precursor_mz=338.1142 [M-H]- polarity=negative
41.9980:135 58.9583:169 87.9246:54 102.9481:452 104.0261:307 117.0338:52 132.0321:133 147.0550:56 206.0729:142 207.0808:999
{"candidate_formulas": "C18H17N3O4 (-1.3 ppm), C9H19FN7O4P (-1.6 ppm), C18H23ClFNS (-2.7 ppm), C12H26N3O2PS2 (+3.2 ppm); 31 CHNOPSFCl formulas within 5 ppm", "formula": "C18H17N3O4", "diagnostic_ions": "41.9980 = cyanate", "groups": "lactone; methoxy; urea; benzene ring", "smiles": "COc1ccc(C(CC2OC(=O)c3ccccc32)=NNC(N)=O)cc1", "instrument": "Orbitrap ID-X", "collision_energy": "NCE 60%"}
